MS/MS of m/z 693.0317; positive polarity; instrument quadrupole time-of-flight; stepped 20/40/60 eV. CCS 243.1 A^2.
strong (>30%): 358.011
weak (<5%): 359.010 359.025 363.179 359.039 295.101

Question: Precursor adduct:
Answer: [2M+Na]+
Question: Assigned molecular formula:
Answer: C11H11F2N3O3S2
Question: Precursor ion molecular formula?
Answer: C22H22F4N6NaO6S4+
